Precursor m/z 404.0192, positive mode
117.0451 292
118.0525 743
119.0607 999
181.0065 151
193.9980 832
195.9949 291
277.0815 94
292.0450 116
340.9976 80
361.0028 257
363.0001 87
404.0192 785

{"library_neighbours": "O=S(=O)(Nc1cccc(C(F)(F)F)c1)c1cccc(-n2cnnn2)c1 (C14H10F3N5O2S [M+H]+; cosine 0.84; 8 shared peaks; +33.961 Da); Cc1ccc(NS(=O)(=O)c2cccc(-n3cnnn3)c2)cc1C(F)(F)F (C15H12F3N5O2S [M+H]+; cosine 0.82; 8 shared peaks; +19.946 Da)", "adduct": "[M+H]+", "candidate_formulas": "C8H17Cl2F2N5O3S2 (+0.3 ppm), C14H9ClF3N5O2S (+0.4 ppm), C10H8ClFN9O4P (+2.4 ppm); 225 CHNOPSFCl formulas within 10 ppm", "formula": "C14H9ClF3N5O2S", "rdbe": "11", "smiles": "c1c(NS(=O)(=O)c2cccc(-n3cnnn3)c2)ccc(Cl)c1C(F)(F)F", "instrument": "Bruker timsTOF Pro 2", "collision_energy": "20 eV", "ccs": "180.0"}
